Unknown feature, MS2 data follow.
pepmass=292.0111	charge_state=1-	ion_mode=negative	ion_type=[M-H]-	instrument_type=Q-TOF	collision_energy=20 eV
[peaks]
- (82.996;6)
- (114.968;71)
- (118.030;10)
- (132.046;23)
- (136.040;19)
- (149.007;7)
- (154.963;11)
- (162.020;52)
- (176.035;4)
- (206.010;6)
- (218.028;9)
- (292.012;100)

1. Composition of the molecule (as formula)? C13H11NO3S2
2. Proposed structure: C(Sc1cccs1)C(=O)Nc1ccc(C(=O)O)cc1
